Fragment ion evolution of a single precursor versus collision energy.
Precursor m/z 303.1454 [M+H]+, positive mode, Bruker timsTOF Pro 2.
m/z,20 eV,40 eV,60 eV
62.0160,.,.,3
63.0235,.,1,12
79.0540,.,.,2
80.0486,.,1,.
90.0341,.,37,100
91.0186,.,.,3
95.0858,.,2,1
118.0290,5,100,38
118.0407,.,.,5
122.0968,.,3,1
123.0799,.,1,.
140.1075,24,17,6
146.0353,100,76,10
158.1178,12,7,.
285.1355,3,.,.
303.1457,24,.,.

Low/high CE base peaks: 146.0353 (C7H4N3O+) / 90.0341 (C6H4N+).
{"fragments": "158.1178 C8H16NO2+; 146.0353 C7H4N3O+; 140.1075 C8H14NO+; 118.0290 C7H4NO+; 90.0341 C6H4N+; 63.0235 C5H3+", "formula": "C15H18N4O3", "smiles": "O=C(O)CCC1CCCCN1C(=O)c1ccc2[nH]nnc2c1"}
